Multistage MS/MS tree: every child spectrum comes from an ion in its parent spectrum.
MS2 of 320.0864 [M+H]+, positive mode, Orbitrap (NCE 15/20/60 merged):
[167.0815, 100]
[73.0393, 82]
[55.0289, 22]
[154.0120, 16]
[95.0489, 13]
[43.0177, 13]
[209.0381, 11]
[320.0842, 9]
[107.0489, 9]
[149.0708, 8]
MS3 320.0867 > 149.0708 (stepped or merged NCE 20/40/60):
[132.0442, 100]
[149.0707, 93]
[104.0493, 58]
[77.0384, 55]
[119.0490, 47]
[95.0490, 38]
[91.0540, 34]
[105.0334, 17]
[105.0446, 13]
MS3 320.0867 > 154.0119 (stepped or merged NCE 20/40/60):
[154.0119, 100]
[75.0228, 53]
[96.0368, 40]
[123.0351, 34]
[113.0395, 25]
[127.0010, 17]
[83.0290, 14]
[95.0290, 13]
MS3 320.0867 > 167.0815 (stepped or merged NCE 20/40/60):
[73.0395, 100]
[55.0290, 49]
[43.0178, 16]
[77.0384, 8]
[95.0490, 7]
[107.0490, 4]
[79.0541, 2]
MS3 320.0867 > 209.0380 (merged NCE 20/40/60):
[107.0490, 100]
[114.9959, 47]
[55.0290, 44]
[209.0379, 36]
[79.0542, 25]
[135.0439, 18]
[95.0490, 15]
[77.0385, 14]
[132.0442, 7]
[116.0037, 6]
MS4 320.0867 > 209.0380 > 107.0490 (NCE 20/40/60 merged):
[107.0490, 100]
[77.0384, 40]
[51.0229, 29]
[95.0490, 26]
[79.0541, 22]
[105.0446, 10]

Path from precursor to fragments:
C15H15FN3O2S+ -(C7H6FNOS)-> C8H9N2O+
C15H15FN3O2S+ -(C8H10N2O2)-> C7H5FNS+
C15H15FN3O2S+ -(C7H4FNS)-> C8H11N2O2+
C15H15FN3O2S+ -(C6H6FN)-> C9H9N2O2S+ -(C2H2N2OS)-> C7H7O+
Candidate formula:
C15H14FN3O2S
What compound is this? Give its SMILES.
O=C(COc1ccccc1)NNC(=S)Nc1ccc(F)cc1
